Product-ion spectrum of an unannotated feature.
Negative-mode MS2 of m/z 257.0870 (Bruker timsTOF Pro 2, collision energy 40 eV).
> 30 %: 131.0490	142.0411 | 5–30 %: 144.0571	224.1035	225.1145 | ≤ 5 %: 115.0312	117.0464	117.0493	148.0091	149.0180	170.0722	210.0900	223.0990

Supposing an [M-H]- ion, M works out to 257.0870 + 1.0073 = 258.0943 Da.
Candidates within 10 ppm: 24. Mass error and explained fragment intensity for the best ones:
C13H14N4S +1.4 ppm, 94%
C10H15FN4OS -3.0 ppm, 46%
C10H12F2N4O2 +5.6 ppm, 44%
C5H10F4N8 -8.4 ppm, 85%
With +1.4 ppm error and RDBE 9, C13H14N4S fits the fragments better than the alternatives.
Top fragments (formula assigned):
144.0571 C8H6N3-, loss of C5H7NS
131.0490 C7H5N3-, loss of C6H8NS
Fragment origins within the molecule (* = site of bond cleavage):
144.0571 *CNc1nc2ccccc2[nH]1
131.0490 *Nc1nc2ccccc2[nH]1
The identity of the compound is s1cc(CNc2nc3ccccc3[nH]2)nc1CC, formula C13H14N4S.
